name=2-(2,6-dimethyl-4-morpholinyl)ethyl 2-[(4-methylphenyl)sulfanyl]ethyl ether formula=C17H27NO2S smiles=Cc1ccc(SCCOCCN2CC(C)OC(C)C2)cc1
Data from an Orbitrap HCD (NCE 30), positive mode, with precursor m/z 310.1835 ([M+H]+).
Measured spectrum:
Minor | 189.092	149.042	84.080
Moderate | 121.028	310.185	195.084
Major | 151.058	123.026	142.123
